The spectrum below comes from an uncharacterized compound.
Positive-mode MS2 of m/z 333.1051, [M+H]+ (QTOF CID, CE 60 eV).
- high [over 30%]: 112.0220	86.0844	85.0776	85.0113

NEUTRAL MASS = 332.0977
PRECURSOR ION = C12H21N4O3S2+
FRAGMENTS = 112.0220 C5H6NS+, 86.0844 C4H10N2+, 85.0776 C4H9N2+
FORMULA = C12H20N4O3S2
RDBE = 5
GROUPS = sulfonamide, urea, piperazine, thiazole
NAME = 4-(ethanesulfonyl)-N-[(4-methyl-1,3-thiazol-2-yl)methyl]piperazine-1-carboxamide
SMILES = n1c(C)csc1CNC(=O)N1CCN(S(=O)(=O)CC)CC1
